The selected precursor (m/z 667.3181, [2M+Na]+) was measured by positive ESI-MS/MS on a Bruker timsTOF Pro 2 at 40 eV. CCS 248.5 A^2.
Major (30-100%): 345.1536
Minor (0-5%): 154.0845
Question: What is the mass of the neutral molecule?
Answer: 322.1641
Question: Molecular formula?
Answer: C15H22N4O4
Question: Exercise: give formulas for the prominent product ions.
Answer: 345.1536 C15H22N4NaO4+
Question: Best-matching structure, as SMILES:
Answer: COC1CN(C(=O)NCc2ncc3c(n2)CCOC3)CC1OC
Question: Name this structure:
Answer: (3R,4S)-3,4-dimethoxy-N-({5H,7H,8H-pyrano[4,3-d]pyrimidin-2-yl}methyl)pyrrolidine-1-carboxamide
